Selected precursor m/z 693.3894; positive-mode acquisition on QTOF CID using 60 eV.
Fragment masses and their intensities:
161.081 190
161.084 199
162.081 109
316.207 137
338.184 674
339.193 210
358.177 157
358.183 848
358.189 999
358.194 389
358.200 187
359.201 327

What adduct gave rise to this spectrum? [2M+Na]+. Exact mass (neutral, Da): 335.2009. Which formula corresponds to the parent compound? C18H26FN3O2. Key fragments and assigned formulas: 338.184 C18H25N3NaO2+.
